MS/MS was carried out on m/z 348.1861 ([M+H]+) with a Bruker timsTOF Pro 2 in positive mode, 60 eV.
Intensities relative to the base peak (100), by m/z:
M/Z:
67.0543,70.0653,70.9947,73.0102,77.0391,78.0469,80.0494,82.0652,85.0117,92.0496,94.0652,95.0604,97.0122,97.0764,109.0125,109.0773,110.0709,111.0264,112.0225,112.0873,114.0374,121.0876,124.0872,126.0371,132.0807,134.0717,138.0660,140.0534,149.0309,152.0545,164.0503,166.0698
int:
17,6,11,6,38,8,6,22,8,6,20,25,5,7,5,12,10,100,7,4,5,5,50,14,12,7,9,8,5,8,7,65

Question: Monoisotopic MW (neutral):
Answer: 347.1780
Question: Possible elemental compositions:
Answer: C17H25N5OS (+2.4 ppm), C19H23F2N3O (-6.0 ppm), C16H24F3N3O2 (-9.3 ppm); 34 CHNOPSFCl formulas within 10 ppm
Question: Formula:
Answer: C17H25N5OS
Question: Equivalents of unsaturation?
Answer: 8
Question: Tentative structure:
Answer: CCc1nc2c(s1)C(N(C)CC(=O)Nc1c(C)n[nH]c1C)CCC2
Question: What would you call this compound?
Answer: N-(3,5-dimethyl-1H-pyrazol-4-yl)-2-[(2-ethyl-4,5,6,7-tetrahydro-1,3-benzothiazol-7-yl)(methyl)amino]acetamide
